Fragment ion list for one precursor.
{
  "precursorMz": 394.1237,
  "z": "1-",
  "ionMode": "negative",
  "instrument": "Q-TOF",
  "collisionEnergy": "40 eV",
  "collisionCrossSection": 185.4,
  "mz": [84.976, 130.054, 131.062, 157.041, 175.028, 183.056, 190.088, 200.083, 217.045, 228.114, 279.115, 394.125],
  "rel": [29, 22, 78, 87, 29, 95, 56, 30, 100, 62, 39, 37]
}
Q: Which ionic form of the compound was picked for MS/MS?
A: [M-H]-
Q: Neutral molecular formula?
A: C21H21N3O3S
Q: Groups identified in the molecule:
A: amide, thioether, benzene ring, indole
Q: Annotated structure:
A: CCOc1ccc(C(=O)N2CSCC2C(=O)Nc2ccc3[nH]ccc3c2)cc1
